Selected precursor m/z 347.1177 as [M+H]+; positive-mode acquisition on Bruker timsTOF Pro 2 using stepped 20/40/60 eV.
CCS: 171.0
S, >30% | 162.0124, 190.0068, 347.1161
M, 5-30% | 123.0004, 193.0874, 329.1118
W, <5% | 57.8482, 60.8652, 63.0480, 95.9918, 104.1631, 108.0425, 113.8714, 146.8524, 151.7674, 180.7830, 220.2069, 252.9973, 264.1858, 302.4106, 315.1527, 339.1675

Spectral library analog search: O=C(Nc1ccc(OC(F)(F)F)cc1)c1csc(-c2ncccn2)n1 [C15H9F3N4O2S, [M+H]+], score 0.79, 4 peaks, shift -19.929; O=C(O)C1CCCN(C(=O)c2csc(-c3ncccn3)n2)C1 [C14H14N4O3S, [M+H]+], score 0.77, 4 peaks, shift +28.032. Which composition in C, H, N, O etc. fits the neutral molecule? C16H18N4O3S. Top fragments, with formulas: 190.0068 C8H4N3OS+, 162.0124 C7H4N3S+, 123.0004 C5H3N2S+, 95.9918 C4H2NS+. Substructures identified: carboxylic acid; amide; piperidine; thiazole; pyrimidine. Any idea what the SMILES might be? O=C(O)CCC1CCCN(C(=O)c2csc(-c3ncccn3)n2)C1.
